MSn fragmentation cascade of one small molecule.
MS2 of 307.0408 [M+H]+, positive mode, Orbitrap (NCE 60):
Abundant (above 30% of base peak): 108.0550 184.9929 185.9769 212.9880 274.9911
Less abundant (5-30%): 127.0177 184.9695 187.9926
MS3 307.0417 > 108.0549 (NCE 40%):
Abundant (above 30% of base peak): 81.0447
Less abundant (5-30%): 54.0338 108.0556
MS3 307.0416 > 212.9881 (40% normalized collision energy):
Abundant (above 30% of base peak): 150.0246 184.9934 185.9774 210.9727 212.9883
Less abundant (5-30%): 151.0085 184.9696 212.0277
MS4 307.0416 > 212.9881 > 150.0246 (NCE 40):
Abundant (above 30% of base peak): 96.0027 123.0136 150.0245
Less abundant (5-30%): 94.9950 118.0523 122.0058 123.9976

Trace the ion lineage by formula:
C13H12ClN4OS+ -(C8H6ClNOS)-> C5H6N3+
C13H12ClN4OS+ -(C5H6N2)-> C8H6ClN2OS+ -(CClO)-> C7H6N2S+
{"formula": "C13H11ClN4OS", "smiles": "COc1ccc(Cl)c2sc(NCc3ncccn3)nc12"}
